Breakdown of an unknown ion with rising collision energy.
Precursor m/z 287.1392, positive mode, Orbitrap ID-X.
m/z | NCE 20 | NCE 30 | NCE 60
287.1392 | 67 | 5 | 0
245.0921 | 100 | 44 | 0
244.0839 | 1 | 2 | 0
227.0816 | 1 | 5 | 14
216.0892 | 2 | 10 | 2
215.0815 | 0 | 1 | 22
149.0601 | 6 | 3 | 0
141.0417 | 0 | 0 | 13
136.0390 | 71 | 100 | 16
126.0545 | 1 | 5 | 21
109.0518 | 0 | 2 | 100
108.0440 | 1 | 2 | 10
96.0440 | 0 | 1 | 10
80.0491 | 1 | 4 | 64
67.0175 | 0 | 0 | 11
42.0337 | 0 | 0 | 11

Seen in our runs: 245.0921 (C13H13N2O3+) tops the low-energy scan, 109.0518 (C6H7NO+) tops the high-energy scan.
adduct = [M+H]+
fragments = 245.0921 C13H13N2O3+; 227.0816 C13H11N2O2+; 216.0892 C12H12N2O2+; 215.0815 C12H11N2O2+; 136.0390 C7H6NO2+; 109.0518 C6H7NO+; 96.0440 C5H6NO+; 80.0491 C5H6N+
formula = C16H18N2O3
smiles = CC(C)Oc1ccccc1NC(=O)c1ccn(C)c(=O)c1
